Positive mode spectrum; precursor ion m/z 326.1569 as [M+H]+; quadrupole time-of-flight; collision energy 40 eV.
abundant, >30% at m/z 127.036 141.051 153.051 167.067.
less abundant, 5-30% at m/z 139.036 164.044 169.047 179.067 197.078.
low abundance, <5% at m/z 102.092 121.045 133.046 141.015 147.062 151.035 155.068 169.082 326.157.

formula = C17H21F2NO3
groups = amide, benzene ring, morpholine, aryl fluoride
smiles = CC1CN(C(=O)C2(c3ccc(F)cc3F)CCOCC2)CCO1
